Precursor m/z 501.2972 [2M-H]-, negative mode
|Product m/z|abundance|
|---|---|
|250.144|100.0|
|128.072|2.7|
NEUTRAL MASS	251.1521
FORMULA	C14H21NO3
PRECURSOR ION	C28H41N2O6-
FRAGMENTS	250.144 C14H20NO3-
SMILES	O=C(CC1=CCCCC1)NC1CCCC1C(=O)O
INSTRUMENT	Bruker timsTOF Pro 2
COLLISION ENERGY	20 eV
CCS	224.4
